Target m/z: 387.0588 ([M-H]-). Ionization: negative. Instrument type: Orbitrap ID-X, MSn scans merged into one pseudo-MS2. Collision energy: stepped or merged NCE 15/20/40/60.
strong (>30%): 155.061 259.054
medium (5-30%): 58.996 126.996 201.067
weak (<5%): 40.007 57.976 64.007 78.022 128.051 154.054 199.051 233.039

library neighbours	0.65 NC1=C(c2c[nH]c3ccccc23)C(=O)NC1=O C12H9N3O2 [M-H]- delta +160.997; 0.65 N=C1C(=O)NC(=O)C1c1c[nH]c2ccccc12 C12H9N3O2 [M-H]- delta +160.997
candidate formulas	C19H17ClN2O3S (+3.2 ppm), C11H13ClF4N6O3 (-3.4 ppm), C18H17N2O4PS (+3.6 ppm); 108 CHNOPSFCl formulas within 5 ppm
formula	C19H17ClN2O3S
smiles	O=c1[nH]c(SCCOc2ccc(Cl)cc2)nc(O)c1Cc1ccccc1
